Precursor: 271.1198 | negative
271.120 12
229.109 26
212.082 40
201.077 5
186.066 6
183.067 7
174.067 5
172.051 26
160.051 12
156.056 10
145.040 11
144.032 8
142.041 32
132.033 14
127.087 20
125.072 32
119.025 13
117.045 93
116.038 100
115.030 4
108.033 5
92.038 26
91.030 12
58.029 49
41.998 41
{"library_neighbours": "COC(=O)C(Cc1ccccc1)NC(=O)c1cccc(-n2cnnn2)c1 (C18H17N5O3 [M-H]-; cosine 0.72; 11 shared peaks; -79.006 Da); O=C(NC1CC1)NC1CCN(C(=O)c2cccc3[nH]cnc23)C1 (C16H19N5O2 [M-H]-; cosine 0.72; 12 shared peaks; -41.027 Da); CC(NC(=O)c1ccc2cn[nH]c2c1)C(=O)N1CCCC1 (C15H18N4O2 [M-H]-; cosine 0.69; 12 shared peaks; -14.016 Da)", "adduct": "[M-H]-", "formula": "C14H16N4O2", "fragments": "212.082 C12H10N3O-; 172.051 C9H6N3O-; 142.041 C8H4N3-; 125.072 C6H9N2O-; 117.045 C7H5N2-; 116.038 C7H4N2-; 58.029 C2H4NO-; 41.998 CNO-", "smiles": "CC(=O)NC1CCN(C(=O)c2ccc3nc[nH]c3c2)C1", "instrument": "Orbitrap ID-X", "collision_energy": "NCE 60%"}
